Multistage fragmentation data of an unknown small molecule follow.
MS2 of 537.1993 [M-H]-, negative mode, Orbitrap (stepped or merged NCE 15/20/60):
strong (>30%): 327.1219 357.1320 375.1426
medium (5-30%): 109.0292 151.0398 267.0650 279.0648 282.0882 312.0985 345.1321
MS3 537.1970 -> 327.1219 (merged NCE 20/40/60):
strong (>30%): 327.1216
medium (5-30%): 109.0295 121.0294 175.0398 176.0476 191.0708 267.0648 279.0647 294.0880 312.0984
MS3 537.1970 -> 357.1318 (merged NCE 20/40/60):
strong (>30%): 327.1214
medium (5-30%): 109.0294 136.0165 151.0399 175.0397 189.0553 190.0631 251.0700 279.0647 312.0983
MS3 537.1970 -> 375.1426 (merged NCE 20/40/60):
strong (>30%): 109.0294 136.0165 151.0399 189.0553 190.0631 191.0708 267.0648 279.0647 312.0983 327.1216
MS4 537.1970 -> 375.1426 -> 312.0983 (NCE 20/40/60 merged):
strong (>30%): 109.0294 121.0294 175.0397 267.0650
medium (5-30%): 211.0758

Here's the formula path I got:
C26H33O12- -(C7H14O7)-> C19H19O5-
C26H33O12- -(C6H12O6)-> C20H21O6-
C26H33O12- -(C6H10O5)-> C20H23O7- -(C2H7O2)-> C18H16O5-
formula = C26H34O12
class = Lignans, neolignans and related compounds / Lignan glycosides
np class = Shikimates and Phenylpropanoids > Lignans
smiles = C1(c2ccc(OC3OC(CO)C(O)C(O)C3O)c(OC)c2)OCC(C(O)c2ccc(O)c(OC)c2)C1CO
reported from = Saussurea laniceps
